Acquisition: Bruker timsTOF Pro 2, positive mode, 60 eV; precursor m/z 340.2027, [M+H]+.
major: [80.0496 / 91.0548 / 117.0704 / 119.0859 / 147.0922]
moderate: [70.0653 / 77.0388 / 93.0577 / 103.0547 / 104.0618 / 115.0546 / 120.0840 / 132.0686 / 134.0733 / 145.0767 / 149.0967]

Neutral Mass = 339.1947
Candidate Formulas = C17H26FN3O3 (-1.2 ppm), C20H25N3O2 (+2.2 ppm), C14H27F2N3O4 (-4.5 ppm), C14H30ClN3O4 (+8.7 ppm); 29 CHNOPSFCl formulas within 10 ppm
Formula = C20H25N3O2
Precursor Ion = C20H26N3O2+
Fragments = 149.0967 C10H13O+; 147.0922 C9H11N2+; 134.0733 C7H8N3+; 119.0859 C9H11+; 117.0704 C9H9+; 91.0548 C7H7+; 80.0496 C5H6N+; 70.0653 C4H8N+
Smiles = COc1ccc(C)cc1C(C)NC(=O)N1CCCC1c1ccncc1
